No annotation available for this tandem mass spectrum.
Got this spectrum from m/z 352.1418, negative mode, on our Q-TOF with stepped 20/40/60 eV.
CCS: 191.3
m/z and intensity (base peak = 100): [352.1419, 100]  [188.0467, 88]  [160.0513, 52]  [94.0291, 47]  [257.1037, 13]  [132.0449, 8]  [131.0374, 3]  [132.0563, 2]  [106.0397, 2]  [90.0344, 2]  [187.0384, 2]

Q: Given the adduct [M-H]-, what is the neutral mass? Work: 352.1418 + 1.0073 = 353.1491 Da.
53 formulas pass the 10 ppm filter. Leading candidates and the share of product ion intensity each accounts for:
C18H19N5O3 +0.8 ppm, 100%
C15H20FN5O4 -2.4 ppm, 100%
C13H20ClN9O +3.2 ppm, 100%
C12H20N9O2P +3.7 ppm, 100%
C16H24N3O4P -3.9 ppm, 100%
No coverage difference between C18H19N5O3 and C15H20FN5O4 was observed; formula = C18H19N5O3 (+0.8 ppm, RDBE 12).
Identify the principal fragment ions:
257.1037 C13H13N4O2-, loss of C5H5NO
188.0467 C9H6N3O2-, loss of C9H12N2O
160.0513 C8H6N3O-, loss of C10H12N2O2
132.0449 C8H6NO-, loss of C10H12N4O2
94.0291 C5H4NO-, loss of C13H14N4O2
Assign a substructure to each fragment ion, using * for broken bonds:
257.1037 *C1CCN(C(=O)Cc2c(C)[nH]c3ccnn3c2=O)C1
188.0467 *C(=O)Cc1c(C)[nH]c2ccnn2c1=O
160.0513 *Cc1c(C)[nH]c2ccnn2c1=O
94.0291 *Oc1ccncc1
With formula C18H19N5O3, the structure that explains the spectrum is Cc1[nH]c2ccnn2c(=O)c1CC(=O)N1CCC(Oc2ccncc2)C1.
